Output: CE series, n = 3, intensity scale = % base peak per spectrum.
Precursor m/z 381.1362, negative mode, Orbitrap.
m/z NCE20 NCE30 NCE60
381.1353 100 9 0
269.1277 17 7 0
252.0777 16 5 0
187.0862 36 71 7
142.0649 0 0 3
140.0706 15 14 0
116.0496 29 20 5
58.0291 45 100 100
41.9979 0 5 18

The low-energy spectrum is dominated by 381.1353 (C22H22ClN2O2-), the high-energy spectrum by 58.0291 (C2H4NO-).
Adduct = [M-H]-
Fragments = 269.1277 C16H17N2O2-; 252.0777 C13H15ClNO2-; 187.0862 C11H11N2O-; 140.0706 C7H10NO2-; 116.0496 C8H6N-; 58.0291 C2H4NO-; 41.9979 CNO-
Formula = C22H23ClN2O2
Name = 1-[4-(4-chlorophenyl)-4-hydroxypiperidin-1-yl]-3-(1H-indol-3-yl)propan-1-one
Smiles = O=C(CCc1c[nH]c2ccccc12)N1CCC(O)(c2ccc(Cl)cc2)CC1
